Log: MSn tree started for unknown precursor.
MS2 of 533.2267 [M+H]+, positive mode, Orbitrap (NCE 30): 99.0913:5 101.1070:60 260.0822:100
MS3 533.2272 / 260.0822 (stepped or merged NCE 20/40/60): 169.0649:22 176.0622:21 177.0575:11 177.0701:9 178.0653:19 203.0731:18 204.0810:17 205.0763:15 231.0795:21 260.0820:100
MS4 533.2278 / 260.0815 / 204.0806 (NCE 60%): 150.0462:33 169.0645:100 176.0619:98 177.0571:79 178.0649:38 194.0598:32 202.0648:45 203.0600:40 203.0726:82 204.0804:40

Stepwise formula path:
C29H28F3N6O+, minus C13H18F3N3 gives C16H10N3O+, minus CN2O gives C15H10N+
Formula	C29H27F3N6O
Smiles	Cc1ccc(C(=O)Nc2ccc(CN3CCN(C)CC3)c(C(F)(F)F)c2)cc1C#Cc1cnc2[nH]ncc2c1
